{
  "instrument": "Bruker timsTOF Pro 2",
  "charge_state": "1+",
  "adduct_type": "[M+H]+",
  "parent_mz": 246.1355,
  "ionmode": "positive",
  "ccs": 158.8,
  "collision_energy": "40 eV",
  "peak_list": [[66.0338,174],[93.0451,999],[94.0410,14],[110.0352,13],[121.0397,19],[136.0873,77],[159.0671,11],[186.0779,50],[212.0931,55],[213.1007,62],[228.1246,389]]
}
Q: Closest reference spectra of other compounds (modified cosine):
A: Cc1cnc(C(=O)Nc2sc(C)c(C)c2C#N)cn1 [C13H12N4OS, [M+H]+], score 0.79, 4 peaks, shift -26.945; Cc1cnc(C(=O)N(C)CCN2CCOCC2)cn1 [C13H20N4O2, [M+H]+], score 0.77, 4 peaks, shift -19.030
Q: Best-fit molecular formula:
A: C12H15N5O
Q: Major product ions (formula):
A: 228.1246 C12H14N5+, 136.0873 C7H10N3+, 93.0451 C5H5N2+
Q: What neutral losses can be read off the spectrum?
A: H2O (water) to 228.1246
Q: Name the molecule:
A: 5-methyl-N-[3-(propan-2-yl)-1H-pyrazol-5-yl]pyrazine-2-carboxamide
Q: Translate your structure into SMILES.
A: Cc1cnc(C(=O)Nc2cc(C(C)C)n[nH]2)cn1
